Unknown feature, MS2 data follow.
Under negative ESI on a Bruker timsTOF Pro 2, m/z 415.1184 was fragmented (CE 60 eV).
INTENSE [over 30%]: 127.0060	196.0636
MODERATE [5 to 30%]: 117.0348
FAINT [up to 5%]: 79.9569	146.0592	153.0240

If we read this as [M+HCOO]-, the neutral should be 415.1184 - 44.9982 = 370.1202 Da.
formula_candidates=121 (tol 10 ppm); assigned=C19H19ClN4O2; error=+1.5 ppm; rdbe=12
Explained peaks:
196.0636 C9H11ClN3-, loss of C11H9NO4
153.0240 C7H6ClN2-, loss of C13H14N2O4
146.0592 C9H8NO-, loss of C11H12ClN3O3
127.0060 C5H4ClN2-, loss of C15H16N2O4
117.0348 C8H5O-, loss of C12H15ClN4O3
Proposed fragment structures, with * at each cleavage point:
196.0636 *N1CCN(c2ccc(Cl)cn2)CC1
146.0592 *NCc1cc2ccccc2o1
127.0060 *N(*)c1ccc(Cl)cn1
117.0348 *c1cc2ccccc2o1
Identified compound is N-[(1-benzofuran-2-yl)methyl]-4-(5-chloropyridin-2-yl)piperazine-1-carboxamide; C19H19ClN4O2; O=C(NCc1cc2ccccc2o1)N1CCN(c2ccc(Cl)cn2)CC1
